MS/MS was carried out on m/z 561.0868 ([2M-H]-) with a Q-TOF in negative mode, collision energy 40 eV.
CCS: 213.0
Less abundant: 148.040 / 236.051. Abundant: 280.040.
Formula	C11H11N3O4S
Smiles	Cc1cc(NS(=O)(=O)c2cn[nH]c2)ccc1C(=O)O
